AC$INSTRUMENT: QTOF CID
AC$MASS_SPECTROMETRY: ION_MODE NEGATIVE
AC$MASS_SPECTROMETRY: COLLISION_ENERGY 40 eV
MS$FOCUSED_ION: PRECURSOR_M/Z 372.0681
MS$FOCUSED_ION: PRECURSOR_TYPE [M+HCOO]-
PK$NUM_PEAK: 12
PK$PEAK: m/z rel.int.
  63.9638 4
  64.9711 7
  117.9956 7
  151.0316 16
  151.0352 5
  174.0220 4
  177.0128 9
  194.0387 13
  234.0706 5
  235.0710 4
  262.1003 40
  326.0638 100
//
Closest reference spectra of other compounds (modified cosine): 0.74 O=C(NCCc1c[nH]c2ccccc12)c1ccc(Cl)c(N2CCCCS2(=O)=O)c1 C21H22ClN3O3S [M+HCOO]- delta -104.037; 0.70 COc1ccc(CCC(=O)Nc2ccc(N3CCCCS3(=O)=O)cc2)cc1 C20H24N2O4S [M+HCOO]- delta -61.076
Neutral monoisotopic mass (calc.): 327.0696
Formula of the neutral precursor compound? C15H18ClNO3S
Putative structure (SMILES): O=C(NC1CCS(=O)(=O)CC1)C1CC1c1ccc(Cl)cc1
